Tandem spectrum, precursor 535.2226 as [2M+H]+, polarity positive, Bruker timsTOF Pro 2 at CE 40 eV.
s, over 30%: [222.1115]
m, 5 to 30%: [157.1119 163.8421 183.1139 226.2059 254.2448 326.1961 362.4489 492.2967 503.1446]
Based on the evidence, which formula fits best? C11H16F3NO3
Precursor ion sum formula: C22H33F6N2O6+
